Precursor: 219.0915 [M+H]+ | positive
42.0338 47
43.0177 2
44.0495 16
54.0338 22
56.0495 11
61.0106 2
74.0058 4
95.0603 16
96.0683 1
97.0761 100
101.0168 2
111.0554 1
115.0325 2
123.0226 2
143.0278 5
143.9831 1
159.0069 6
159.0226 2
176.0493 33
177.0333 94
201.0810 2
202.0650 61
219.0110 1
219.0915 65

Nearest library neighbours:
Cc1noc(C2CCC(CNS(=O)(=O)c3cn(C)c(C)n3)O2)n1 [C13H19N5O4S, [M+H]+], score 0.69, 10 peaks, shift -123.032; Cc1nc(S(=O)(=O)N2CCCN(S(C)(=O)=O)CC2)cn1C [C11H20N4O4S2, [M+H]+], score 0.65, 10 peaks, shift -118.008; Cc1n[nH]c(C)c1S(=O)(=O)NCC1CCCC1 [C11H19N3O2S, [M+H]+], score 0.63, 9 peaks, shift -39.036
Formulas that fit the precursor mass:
C7H11F5N2 (-0.1 ppm), C5H8F2N8 (+1.0 ppm), C7H14N4O2S (+2.2 ppm); 4 CHNOPSFCl formulas within 5 ppm
Best-fit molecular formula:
C7H14N4O2S
Give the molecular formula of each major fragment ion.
202.0650 C7H12N3O2S+, 97.0761 C5H9N2+, 42.0338 C2H4N+
Calc. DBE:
3
Identify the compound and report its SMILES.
Cc1nc(S(=O)(=O)NCCN)cn1C
MS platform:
Orbitrap ID-X, MSn scans merged into one pseudo-MS2
Energy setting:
stepped or merged NCE 20/30/40/60
